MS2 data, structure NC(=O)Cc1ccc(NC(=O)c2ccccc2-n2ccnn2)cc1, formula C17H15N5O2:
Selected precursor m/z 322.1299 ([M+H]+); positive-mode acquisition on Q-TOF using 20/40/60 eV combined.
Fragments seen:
{89.0390:30%[C7H5+]  104.0259:6%  116.0499:100%[C8H6N+]  143.0609:10%  144.0448:54%[C9H6NO+]  172.0512:43%[C9H6N3O+]  249.1035:8%  294.1240:13%}
Collision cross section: 166.9
